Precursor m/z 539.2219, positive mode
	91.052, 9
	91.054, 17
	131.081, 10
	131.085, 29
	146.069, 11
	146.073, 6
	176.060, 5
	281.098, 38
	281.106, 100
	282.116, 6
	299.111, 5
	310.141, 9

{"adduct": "[2M+Na]+", "formula": "C15H15FN2O", "fragments": "281.106 C15H15FN2NaO+", "smiles": "c1ccc2cc(F)cc(C(=O)N(C)CC3CC3)c2n1", "instrument": "Bruker timsTOF Pro 2", "collision_energy": "60 eV", "ccs": "224.8"}
